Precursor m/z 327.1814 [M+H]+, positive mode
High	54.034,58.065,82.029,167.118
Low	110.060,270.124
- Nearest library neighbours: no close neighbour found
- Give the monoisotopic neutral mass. 326.1743
- Possible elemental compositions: C14H27FO7 (+0.1 ppm), C18H22N4O2 (-0.5 ppm), C10H26N6O4S (+1.5 ppm); 17 CHNOPSFCl formulas within 5 ppm
- Which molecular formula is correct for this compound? C18H22N4O2
- What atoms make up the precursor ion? C18H23N4O2+
- What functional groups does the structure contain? tertiary amine, benzene ring
- Write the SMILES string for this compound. CCc1nocc1CN(C)C(C)c1nnc(-c2cccc(C)c2)o1
- Instrument: Orbitrap ID-X, MSn scans merged into one pseudo-MS2
- Collision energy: NCE 15/20/40/60 merged
